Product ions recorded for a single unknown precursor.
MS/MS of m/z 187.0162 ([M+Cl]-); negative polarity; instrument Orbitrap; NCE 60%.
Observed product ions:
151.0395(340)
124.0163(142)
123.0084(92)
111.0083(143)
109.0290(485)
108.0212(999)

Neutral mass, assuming [M+Cl]-: 187.0162 - 34.9694 = 152.0468 Da.
Even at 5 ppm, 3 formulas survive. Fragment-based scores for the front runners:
C3H9ClN4O +2.0 ppm, 0%
C6H10F2S -2.2 ppm, 33%
C8H8O3 -3.6 ppm, 100%
m/z 108.0212 unexplained by C6H10F2S; explained by C8H8O3 as C6H4O2-.
Chosen: C8H8O3. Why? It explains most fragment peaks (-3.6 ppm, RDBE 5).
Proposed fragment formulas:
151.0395 C8H7O3-, loss of hydrogen chloride (ClH)
109.0290 C6H5O2-, loss of C2H3ClO
108.0212 C6H4O2-, loss of C2H4ClO
Which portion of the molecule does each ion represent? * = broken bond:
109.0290 *c1ccc(O)c(O)c1
108.0212 *c1ccc(O)c(O)c1
Known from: Picea obovata, Picea glauca
The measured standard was 3',4'-Dihydroxyacetophenone (C8H8O3), SMILES CC(=O)c1ccc(O)c(O)c1.
